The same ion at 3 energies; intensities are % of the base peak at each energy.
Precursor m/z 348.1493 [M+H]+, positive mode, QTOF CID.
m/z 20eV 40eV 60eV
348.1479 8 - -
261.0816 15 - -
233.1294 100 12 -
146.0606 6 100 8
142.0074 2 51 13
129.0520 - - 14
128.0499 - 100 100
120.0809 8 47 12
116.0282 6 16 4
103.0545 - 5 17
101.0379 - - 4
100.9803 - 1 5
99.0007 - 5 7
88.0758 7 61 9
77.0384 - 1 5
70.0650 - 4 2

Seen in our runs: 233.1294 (C13H17N2O2+) tops the low-energy scan, 128.0499 (C9H6N+) tops the high-energy scan.
{"formula": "C16H21N5O2S", "smiles": "C1CN(C(CNC(=O)Nc2nnc(C)s2)c2ccccc2)CCO1"}
